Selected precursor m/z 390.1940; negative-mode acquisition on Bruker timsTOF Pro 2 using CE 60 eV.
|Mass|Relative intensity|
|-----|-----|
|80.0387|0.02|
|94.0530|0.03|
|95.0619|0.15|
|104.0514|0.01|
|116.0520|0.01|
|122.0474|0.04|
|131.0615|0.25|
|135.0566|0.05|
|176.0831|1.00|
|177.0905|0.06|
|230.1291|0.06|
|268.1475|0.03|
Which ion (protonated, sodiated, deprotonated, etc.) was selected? [M-H]-
Identify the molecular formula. C22H25N5O2
Annotated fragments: 230.1291 C13H16N3O-; 176.0831 C9H10N3O-; 135.0566 C7H7N2O-; 131.0615 C8H7N2-; 95.0619 C5H7N2-; 94.0530 C5H6N2-
Compound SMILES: CCc1nc(C(=O)N2CC3CCCC3(c3nc(Cc4ccccc4)no3)C2)c[nH]1
Proper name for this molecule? 5-[(3aS,6aS)-2-(2-ethyl-1H-imidazole-4-carbonyl)-octahydrocyclopenta[c]pyrrol-3a-yl]-3-benzyl-1,2,4-oxadiazole
